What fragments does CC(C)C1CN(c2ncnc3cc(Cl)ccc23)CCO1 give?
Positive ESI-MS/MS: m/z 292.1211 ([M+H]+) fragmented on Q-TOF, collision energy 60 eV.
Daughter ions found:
abundant, over 30%: 117.058	144.069	162.011	165.022 [C8H6ClN2+]	179.038	192.033 [C9H7ClN3+] | less abundant, 5 to 30%: 111.000	163.008 [C8H4ClN2+]
Ion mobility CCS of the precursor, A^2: 167.7
